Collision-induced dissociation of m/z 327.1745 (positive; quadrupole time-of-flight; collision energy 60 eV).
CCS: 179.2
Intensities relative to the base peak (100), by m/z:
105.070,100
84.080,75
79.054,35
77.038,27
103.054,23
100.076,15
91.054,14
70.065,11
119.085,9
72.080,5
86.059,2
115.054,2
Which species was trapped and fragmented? [M+H]+
Which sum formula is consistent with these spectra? C16H26N2O3S
Structure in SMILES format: CCNC(=O)CN(CC)CCS(=O)(=O)c1cc(C)ccc1C
Compound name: 2-{[2-(2,5-dimethylbenzenesulfonyl)ethyl](ethyl)amino}-N-ethylacetamide
